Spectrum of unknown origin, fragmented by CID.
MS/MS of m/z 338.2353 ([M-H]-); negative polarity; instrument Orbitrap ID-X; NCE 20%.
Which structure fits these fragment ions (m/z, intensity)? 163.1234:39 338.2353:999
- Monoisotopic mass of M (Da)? 339.2423
- Annotate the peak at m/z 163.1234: C10H15N2-
- Neutral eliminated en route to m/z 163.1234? C10H13N3
- Give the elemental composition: C20H29N5
- SMILES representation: c1cc(CNC(c2ncc[nH]2)C2CCCCC2)cc(N2CCCC2)n1
